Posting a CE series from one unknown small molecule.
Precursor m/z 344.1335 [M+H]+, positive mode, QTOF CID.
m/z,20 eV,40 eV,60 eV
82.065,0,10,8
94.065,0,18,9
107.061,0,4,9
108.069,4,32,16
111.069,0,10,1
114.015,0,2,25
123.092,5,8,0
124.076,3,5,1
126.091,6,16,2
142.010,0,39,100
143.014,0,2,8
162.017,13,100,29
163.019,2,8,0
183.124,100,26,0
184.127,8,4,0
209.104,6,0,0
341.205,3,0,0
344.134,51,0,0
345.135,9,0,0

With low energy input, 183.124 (C8H15N4O+) is the prominent product ion; with high energy input, 142.010 (C6H2F2NO+) is.
Major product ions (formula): 183.124 C8H15N4O+, 162.017 C6H3F3NO+, 142.010 C6H2F2NO+, 114.015 C5H2F2N+, 82.065 C5H8N+. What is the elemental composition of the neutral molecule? C14H16F3N5O2. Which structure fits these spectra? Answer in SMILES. n1nn(C)cc1C1CN(C(=O)c2c[nH]c(C(F)(F)F)c2)CC1OC.
